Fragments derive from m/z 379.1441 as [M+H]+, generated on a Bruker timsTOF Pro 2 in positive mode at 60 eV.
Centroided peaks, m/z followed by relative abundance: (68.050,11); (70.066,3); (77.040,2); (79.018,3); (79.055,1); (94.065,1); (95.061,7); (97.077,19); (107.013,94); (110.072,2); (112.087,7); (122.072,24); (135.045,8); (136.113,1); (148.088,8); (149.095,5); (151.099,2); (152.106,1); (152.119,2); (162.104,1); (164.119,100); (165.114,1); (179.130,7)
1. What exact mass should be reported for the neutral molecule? 378.1362
2. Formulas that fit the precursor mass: C11H28Cl2N6O2S (-0.9 ppm), C17H22N4O4S (+1.7 ppm), C18H23FN4S2 (+5.3 ppm), C21H14N8 (+7.1 ppm), C20H24ClFN2S (+9.4 ppm); 123 CHNOPSFCl formulas within 10 ppm
3. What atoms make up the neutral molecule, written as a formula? C17H22N4O4S
4. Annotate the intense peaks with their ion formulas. 164.119 C9H14N3+; 122.072 C6H8N3+; 107.013 C6H3O2+
5. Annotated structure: CC(C)c1nc2n(n1)CCCC2NS(=O)(=O)c1cccc2c1OCCO2
